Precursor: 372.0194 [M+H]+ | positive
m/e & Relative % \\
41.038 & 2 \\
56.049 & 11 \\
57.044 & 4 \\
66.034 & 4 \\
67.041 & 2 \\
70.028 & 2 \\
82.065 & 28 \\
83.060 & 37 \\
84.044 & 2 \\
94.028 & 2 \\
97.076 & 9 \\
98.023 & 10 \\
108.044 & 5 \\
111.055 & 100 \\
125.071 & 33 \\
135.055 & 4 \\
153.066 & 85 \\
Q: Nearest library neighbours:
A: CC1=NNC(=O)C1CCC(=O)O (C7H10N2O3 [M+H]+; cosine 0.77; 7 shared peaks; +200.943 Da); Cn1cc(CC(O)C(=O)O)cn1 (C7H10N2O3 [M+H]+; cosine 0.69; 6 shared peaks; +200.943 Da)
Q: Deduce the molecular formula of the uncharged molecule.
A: C13H14IN3O2
Q: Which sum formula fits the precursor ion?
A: C13H15IN3O2+
Q: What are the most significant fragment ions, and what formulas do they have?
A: 153.066 C7H9N2O2+, 111.055 C5H7N2O+, 83.060 C4H7N2+
Q: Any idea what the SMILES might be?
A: CC1=NNC(=O)C(CC(=O)Nc2ccc(I)cc2)C1
Q: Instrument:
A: Orbitrap ID-X
Q: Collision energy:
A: 60% (normalized)
